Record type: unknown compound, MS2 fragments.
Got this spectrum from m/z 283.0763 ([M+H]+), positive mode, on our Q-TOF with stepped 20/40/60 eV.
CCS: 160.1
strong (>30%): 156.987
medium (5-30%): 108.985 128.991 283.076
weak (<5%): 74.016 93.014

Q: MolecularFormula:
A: C12H12ClFN4O
Q: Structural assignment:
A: CC(C)c1nnc(NC(=O)c2c(F)cccc2Cl)[nH]1
